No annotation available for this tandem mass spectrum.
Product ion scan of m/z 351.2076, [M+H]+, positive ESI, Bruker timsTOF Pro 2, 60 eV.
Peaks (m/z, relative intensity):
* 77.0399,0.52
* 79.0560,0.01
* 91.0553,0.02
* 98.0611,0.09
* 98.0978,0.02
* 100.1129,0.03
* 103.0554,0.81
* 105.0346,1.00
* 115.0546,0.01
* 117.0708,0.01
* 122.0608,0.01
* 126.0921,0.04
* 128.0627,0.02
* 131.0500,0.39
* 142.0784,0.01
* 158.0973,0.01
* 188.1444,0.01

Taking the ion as [M+H]+, the neutral mass is 351.2076 - 1.0073 = 350.2003 Da.
Searched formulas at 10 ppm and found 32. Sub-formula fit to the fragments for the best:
C19H27FN2O3 -0.7 ppm, 100%
C22H26N2O2 +2.6 ppm, 100%
C15H23FN8O +7.0 ppm, 100%
Rather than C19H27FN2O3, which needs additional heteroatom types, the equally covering C22H26N2O2 is selected (+2.6 ppm, RDBE 11).
So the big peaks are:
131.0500 C9H7O+, loss of C13H20N2O
105.0346 C7H5O+, loss of C15H22N2O; benzoyl
103.0554 C8H7+, loss of C14H20N2O2
98.0611 C5H8NO+, loss of C17H19NO
77.0399 C6H5+, loss of C16H22N2O2; phenyl
This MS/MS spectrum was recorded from C=C(C)CN(CC)C(=O)CC(NC(=O)c1ccccc1)c1ccccc1, which has the formula C22H26N2O2.
